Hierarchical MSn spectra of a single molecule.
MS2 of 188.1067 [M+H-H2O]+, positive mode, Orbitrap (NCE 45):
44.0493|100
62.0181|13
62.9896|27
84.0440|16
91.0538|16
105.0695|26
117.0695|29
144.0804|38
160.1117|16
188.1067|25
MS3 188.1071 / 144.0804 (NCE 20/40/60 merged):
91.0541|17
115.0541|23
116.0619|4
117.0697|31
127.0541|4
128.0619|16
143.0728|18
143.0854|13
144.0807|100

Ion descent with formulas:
C12H14NO+, minus C2H4O gives C10H10N+
1. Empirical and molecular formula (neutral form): C12H15NO2
2. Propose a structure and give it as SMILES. c1ccccc1C1CNCC(C(=O)O)C1
